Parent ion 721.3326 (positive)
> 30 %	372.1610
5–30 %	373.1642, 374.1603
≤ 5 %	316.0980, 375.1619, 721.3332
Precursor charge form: [2M+Na]+. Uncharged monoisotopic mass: 349.1712. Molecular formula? C19H27NO3S. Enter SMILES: CC(C)CC(NC(=O)C1Cc2ccccc2S1)C(=O)OC(C)(C)C. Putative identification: tert-butyl (2R)-2-[(2,3-dihydro-1-benzothiophen-2-yl)formamido]-4-methylpentanoate. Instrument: Bruker timsTOF Pro 2. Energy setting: 20 eV. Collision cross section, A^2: 273.6.
